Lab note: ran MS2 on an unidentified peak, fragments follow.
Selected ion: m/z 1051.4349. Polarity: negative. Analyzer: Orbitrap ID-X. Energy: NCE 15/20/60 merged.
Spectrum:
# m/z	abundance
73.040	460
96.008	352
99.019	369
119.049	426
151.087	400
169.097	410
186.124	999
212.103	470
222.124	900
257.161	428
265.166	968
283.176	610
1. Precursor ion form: [M+HCOO]-
2. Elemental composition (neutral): C43H66N12O12S2
3. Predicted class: Organic acids and derivatives > Carboxylic acids and derivatives > Amino acids, peptides, and analogues
4. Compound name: oxystin
5. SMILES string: CCC(C)C1NC(=O)C(Cc2ccc(O)cc2)NC(=O)C(N)CSSCC(C(=O)N2CCCC2C(=O)NC(CC(C)C)C(=O)NCC(N)=O)NC(=O)C(CC(N)=O)NC(=O)C(CCC(N)=O)NC1=O
